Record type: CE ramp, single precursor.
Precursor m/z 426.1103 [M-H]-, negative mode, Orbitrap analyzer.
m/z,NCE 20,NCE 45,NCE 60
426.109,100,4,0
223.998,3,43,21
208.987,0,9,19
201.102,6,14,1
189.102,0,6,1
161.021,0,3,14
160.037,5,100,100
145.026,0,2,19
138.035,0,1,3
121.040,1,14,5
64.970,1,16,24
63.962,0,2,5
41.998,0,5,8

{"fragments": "201.102 C12H13N2O-; 121.040 C6H5N2O-", "formula": "C19H20F3N3O3S", "smiles": "c1(C(F)(F)F)ccc(S(=O)(=O)NCC2CCN(C(=O)c3ccncc3)CC2)cc1"}
